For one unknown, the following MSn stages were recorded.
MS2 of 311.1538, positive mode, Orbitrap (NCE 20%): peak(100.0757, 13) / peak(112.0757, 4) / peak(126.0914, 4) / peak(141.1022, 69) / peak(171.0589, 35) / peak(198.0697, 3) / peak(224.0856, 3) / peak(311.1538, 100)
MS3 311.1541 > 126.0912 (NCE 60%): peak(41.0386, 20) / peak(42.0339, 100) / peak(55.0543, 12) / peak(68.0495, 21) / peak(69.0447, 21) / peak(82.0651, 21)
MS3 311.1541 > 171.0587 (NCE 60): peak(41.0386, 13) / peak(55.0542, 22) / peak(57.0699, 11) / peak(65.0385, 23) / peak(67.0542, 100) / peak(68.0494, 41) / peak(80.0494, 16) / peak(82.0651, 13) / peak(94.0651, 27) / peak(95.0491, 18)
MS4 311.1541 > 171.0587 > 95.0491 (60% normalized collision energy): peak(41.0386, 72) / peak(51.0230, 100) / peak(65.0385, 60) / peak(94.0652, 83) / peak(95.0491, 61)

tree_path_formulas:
C14H23N4O2S+ -(C7H11N3OS)-> C7H12NO+
C14H23N4O2S+ -(C7H12N2O)-> C7H11N2OS+ -(CH4N2S)-> C6H7O+
Adduct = [M+H]+
Formula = C14H22N4O2S
Smiles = C1CC(c2nsc(N3CC(N4CCOCC4)C3)n2)CCO1
